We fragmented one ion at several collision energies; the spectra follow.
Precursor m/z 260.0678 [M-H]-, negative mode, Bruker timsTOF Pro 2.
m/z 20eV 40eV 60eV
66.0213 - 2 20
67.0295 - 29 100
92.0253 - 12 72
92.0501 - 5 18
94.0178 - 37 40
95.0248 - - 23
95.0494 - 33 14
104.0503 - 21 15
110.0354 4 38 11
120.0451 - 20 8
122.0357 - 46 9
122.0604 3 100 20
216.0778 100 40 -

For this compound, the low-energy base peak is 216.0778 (C11H10N3O2-) and the high-energy base peak is 67.0295 (C3H3N2-).
1. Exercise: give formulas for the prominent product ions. 216.0778 C11H10N3O2-; 122.0604 C7H8NO-; 122.0357 C5H4N3O-; 120.0451 C7H6NO-; 110.0354 C4H4N3O-; 104.0503 C7H6N-; 95.0494 C6H7O-; 95.0248 C4H3N2O-
2. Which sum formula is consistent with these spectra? C12H11N3O4
3. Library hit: 5-(1H-imidazole-5-carbonyl)-4H,5H,6H,7H-furo[3,2-c]pyridine-4-carboxylic acid
4. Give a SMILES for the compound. O=C(O)C1c2ccoc2CCN1C(=O)c1cnc[nH]1
